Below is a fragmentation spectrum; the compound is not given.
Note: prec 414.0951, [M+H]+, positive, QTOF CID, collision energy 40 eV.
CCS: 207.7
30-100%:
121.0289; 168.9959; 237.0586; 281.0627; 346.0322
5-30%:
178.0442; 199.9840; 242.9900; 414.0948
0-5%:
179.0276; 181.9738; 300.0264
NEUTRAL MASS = 413.0868
FORMULA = C20H19N3O3S2
GROUPS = amide, sulfone, benzene ring
SMILES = O=C(Nc1nc(-c2ccccc2)ns1)c1ccc(S(=O)(=O)C2CCCC2)cc1
